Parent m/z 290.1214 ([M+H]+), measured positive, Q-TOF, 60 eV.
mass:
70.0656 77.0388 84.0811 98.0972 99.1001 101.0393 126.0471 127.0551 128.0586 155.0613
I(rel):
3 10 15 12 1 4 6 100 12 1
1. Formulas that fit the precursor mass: C16H19NO2S (+1.6 ppm), C13H20FNO3S (-2.3 ppm), C13H18ClF2N3 (-5.6 ppm), C10H22Cl2FN3O (+6.0 ppm); 27 CHNOPSFCl formulas within 10 ppm
2. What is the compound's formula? C16H19NO2S
3. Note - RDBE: 8
4. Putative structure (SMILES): CC1CCCN(S(=O)(=O)c2ccc3ccccc3c2)C1
